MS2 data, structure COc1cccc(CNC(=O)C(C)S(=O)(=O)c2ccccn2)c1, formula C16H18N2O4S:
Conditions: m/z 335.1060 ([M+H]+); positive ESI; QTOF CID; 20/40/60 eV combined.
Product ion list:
- FAINT (up to 5%): 106.042	126.001
- MODERATE (5 to 30%): 77.039	78.035	78.047	91.055
- INTENSE (over 30%): 121.065	198.022
